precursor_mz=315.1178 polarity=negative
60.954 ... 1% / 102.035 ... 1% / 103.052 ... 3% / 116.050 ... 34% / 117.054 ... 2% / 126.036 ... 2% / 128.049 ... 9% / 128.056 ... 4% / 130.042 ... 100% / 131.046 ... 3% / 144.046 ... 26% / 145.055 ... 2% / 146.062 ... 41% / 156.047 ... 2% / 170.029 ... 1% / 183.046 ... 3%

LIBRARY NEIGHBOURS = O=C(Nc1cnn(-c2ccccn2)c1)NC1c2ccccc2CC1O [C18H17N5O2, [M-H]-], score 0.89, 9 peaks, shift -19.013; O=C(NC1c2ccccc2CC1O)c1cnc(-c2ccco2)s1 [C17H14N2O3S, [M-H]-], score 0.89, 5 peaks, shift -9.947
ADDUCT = [M-H]-
CANDIDATE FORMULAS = C25H16 (-0.4 ppm), C11H26Cl2N4S (-1.4 ppm), C17H20N2O2S (+1.7 ppm); 52 CHNOPSFCl formulas within 10 ppm
FORMULA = C17H20N2O2S
NAME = N-[(1R,2S)-2-hydroxy-2,3-dihydro-1H-inden-1-yl]-2-(2-methylpropyl)-1,3-thiazole-5-carboxamide
SMILES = CC(C)Cc1ncc(C(=O)NC2c3ccccc3CC2O)s1
INSTRUMENT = Bruker timsTOF Pro 2
COLLISION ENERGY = 60 eV
CCS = 182.5
